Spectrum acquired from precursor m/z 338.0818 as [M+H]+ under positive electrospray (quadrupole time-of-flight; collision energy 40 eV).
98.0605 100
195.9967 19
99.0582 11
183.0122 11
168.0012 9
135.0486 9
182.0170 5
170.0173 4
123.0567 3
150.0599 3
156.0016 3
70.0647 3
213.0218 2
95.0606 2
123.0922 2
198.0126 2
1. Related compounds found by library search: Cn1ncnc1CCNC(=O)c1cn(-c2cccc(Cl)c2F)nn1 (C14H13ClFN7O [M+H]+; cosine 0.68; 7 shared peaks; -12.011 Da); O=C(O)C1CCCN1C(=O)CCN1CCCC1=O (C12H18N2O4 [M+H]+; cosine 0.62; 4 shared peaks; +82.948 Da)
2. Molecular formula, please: C14H13ClFN5O2
3. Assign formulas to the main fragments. 98.0605 C5H8NO+
4. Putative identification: 1-(3-chloro-2-fluorophenyl)-N-(1-methyl-5-oxopyrrolidin-3-yl)-1H-1,2,3-triazole-4-carboxamide
5. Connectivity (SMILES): C1(=O)CC(NC(=O)c2cn(-c3cccc(Cl)c3F)nn2)CN1C
